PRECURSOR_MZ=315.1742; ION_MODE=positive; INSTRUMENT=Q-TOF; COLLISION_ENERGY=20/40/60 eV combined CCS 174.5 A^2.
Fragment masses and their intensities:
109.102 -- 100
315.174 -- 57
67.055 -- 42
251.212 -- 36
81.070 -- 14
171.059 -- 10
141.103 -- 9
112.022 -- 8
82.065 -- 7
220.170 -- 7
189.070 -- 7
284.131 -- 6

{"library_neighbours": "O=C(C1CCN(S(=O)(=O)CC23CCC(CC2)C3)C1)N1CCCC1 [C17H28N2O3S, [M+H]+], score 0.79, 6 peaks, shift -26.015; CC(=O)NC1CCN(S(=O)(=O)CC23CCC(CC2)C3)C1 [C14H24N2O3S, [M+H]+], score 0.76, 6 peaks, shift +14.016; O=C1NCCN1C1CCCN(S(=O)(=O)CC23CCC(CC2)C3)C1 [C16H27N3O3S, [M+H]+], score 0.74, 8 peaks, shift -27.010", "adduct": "[M+H]+", "neutral_mass": "314.1664", "candidate_formulas": "C15H26N2O3S (+1.6 ppm), C10H21F3N6O2 (-2.8 ppm), C16H19FN6 (+4.5 ppm), C12H25ClF2N4O (-5.0 ppm); 33 CHNOPSFCl formulas within 10 ppm", "formula": "C15H26N2O3S", "precursor_ion": "C15H27N2O3S+", "fragments": "171.059 C7H11N2OS+, 141.103 C7H13N2O+, 109.102 C8H13+, 81.070 C6H9+, 67.055 C5H7+", "name": "1-({bicyclo[2.2.1]heptan-1-yl}methanesulfonyl)-N-methylpiperidine-4-carboxamide", "smiles": "CNC(=O)C1CCN(S(=O)(=O)CC23CCC(CC2)C3)CC1"}
